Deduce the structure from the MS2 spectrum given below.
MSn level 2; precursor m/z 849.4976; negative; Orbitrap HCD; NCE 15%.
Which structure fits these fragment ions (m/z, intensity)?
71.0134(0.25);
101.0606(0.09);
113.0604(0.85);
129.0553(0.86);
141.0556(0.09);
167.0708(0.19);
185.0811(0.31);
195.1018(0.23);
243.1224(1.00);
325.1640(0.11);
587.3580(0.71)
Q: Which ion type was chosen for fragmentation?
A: [M+HCOO]-
Q: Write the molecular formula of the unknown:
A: C45H72O12
Q: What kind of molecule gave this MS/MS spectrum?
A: Phenylpropanoids and polyketides > Macrolides and analogues
Q: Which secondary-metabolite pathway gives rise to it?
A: Polyketides > Macrolides
Q: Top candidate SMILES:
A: CCC1C=CC=CCC(C)C(O)C(C)(O)C(=O)C(C)C(O)C(C)C(=O)C(C)C(O)C(C)C=CC(=O)OC2C(C)C(CC1)OC1(OC(CC(C)O)C(C)CC1=O)C2C
Q: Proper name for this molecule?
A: Oligomycin B
Q: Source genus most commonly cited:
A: Streptomyces
